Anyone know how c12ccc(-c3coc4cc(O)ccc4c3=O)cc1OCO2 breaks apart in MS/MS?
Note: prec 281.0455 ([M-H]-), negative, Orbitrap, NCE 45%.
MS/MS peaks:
135.0080 3
185.0598 2
197.0597 4
208.0519 4 C14H8O2-
209.0598 9 C14H9O2-
223.0390 3 C14H7O3-
224.0469 6 C14H8O3-
225.0547 8 C14H9O3-
251.0339 7 C15H7O4-
252.0418 10 C15H8O4-
253.0494 100 C15H9O4-
279.0287 4
281.0444 32 C16H9O5-
